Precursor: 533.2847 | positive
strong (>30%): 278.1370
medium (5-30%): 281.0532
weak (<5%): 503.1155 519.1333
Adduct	[2M+Na]+
Neutral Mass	255.1471
Formula	C13H21NO4
Rdbe	4
Instrument	Bruker timsTOF Pro 2
Collision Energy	20 eV
Ccs	218.4
